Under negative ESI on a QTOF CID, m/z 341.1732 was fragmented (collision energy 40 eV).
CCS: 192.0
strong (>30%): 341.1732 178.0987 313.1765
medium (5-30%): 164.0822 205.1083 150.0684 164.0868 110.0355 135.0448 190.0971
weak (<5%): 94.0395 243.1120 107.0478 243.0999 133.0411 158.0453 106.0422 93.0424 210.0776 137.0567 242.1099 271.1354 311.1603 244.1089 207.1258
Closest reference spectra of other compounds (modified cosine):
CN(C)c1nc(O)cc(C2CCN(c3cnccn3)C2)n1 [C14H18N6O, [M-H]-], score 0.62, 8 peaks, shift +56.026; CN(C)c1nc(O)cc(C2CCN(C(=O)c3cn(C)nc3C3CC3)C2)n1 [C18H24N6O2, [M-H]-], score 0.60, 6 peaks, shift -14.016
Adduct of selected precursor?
[M-H]-
Mass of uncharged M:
342.1804
Based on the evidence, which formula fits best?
C17H22N6O2
Fragment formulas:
313.1765 C16H21N6O-, 205.1083 C10H13N4O-, 190.0971 C10H12N3O-, 178.0987 C9H12N3O-, 164.0822 C8H10N3O-, 150.0684 C7H8N3O-, 110.0355 C4H4N3O-, 94.0395 C4H4N3-
Tentative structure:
CN(C)c1nc(O)cc(C2CCN(c3nccn(C4CC4)c3=O)C2)n1
